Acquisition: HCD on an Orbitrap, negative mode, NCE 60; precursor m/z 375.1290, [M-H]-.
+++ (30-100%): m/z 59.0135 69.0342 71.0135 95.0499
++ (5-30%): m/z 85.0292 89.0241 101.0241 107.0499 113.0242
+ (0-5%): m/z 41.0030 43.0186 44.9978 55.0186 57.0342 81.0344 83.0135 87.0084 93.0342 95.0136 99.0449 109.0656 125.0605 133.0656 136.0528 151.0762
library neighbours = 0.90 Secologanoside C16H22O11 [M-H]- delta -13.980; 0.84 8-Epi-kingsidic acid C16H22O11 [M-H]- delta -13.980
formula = C16H24O10
precursor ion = C16H23O10-
fragments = 113.0242 C5H5O3-, 95.0499 C6H7O-, 71.0135 C3H3O2-, 69.0342 C4H5O-, 59.0135 C2H3O2-
diagnostic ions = 113.0242 = hexuronic-acid or hexose ring fragment, 59.0135 = acetate or sugar cross-ring ion
rdbe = 5
class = Lipids and lipid-like molecules > Prenol lipids > Terpene glycosides
smiles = C12CC(O)C(C)C1C(OC1OC(CO)C(O)C(O)C1O)OC=C2C(=O)O
name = Loganic acid
reported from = Strychnos lucida, Strychnos nux-vomica, among others
